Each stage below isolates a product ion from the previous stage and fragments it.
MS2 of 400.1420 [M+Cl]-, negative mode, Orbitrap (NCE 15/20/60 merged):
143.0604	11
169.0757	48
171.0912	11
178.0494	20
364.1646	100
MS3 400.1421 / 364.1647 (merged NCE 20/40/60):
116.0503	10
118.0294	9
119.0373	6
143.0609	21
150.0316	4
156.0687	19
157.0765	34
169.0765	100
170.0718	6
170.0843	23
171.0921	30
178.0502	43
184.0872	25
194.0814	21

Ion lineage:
C21H23ClN3O3-, minus ClH gives C21H22N3O3-
FORMULA	C21H23N3O3
SMILES	COC(=O)c1cc(CNC(C)c2ncc(-c3ccccc3)[nH]2)ccc1OC
